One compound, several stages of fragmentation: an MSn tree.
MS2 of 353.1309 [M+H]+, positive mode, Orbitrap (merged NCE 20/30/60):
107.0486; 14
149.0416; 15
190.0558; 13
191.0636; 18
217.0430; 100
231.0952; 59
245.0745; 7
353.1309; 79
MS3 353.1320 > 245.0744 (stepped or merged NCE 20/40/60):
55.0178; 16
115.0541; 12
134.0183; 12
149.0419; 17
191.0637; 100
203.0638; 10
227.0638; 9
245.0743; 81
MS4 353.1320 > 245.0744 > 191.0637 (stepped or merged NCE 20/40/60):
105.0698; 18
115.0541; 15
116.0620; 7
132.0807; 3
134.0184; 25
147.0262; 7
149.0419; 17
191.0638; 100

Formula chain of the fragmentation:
C20H21N2O2S+ -(C7H8O)-> C13H13N2OS+ -(C3H2O)-> C10H11N2S+
1. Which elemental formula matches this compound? C20H20N2O2S
2. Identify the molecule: N-(5-methyl-4-phenyl-1,3-thiazol-2-yl)-2-phenoxybutanamide
3. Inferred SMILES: c1ccccc1OC(CC)C(=O)Nc1nc(-c2ccccc2)c(C)s1
